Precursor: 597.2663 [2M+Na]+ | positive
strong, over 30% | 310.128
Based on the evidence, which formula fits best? C14H17N5O2
Degree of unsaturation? 9
Write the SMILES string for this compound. CN1CCC(NC(=O)c2cc(-c3ccn(C)c3)[nH]n2)C1=O
Which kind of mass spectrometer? Bruker timsTOF Pro 2
Energy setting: 20/40/60 eV combined
Collision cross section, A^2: 242.3
